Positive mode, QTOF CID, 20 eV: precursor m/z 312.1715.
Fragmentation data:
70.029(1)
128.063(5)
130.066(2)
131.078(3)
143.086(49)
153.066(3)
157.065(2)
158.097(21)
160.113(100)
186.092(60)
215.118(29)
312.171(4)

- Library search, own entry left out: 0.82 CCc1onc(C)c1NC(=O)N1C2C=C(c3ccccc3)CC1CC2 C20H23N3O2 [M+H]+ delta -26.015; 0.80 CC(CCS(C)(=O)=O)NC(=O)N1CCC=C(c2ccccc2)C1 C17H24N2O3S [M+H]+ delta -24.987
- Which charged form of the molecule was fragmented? [M+H]+
- Which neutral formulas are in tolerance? C18H21N3O2 (+2.7 ppm), C13H22ClN7 (+5.5 ppm), C13H27FNO4P (-6.3 ppm), C15H25N3O2S (-8.1 ppm), C12H26ClN3O4 (+9.8 ppm); 25 CHNOPSFCl formulas within 10 ppm
- Which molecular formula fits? C18H21N3O2
- Major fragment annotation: 186.092 C12H12NO+; 160.113 C11H14N+; 158.097 C11H12N+; 143.086 C11H11+; 128.063 C10H8+
- Enter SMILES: CCc1noc(C)c1NC(=O)N1Cc2ccccc2C2(CC2)C1
